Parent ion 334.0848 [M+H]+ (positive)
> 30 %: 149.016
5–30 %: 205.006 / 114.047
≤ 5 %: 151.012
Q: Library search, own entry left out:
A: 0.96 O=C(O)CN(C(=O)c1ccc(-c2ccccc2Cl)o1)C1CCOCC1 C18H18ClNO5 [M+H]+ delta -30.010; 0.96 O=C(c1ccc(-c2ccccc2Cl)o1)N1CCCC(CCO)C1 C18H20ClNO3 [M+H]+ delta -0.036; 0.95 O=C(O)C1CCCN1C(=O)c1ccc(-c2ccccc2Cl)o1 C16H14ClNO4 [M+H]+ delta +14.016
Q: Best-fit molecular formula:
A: C17H16ClNO4
Q: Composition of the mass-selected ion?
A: C17H17ClNO4+
Q: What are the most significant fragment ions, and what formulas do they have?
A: 205.006 C11H6ClO2+; 149.016 C9H6Cl+; 114.047 C9H6+
Q: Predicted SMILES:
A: O=C(O)C1CCCN(C(=O)c2ccc(-c3ccccc3Cl)o2)C1
Q: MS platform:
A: Bruker timsTOF Pro 2
Q: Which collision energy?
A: 60 eV
Q: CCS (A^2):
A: 174.4
